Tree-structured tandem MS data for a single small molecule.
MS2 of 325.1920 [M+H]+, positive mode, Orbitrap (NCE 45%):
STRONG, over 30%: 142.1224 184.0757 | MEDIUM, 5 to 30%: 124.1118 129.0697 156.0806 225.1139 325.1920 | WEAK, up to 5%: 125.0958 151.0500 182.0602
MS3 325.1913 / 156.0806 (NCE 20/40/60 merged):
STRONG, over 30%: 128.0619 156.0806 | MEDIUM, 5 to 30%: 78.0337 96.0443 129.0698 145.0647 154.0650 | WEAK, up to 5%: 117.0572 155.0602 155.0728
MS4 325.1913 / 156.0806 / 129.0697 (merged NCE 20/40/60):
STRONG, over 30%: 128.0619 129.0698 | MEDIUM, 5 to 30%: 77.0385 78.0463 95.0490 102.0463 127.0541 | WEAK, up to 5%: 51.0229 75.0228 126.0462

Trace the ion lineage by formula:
C20H25N2O2+, minus C9H15NO2 gives C11H10N+, minus CHN gives C10H9+
1. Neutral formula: C20H24N2O2
2. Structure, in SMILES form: N1(C(=O)c2cncc(-c3ccccc3)c2)CCC(CC)(CO)CC1
3. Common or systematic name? [4-ethyl-1-(5-phenylpyridine-3-carbonyl)piperidin-4-yl]methanol
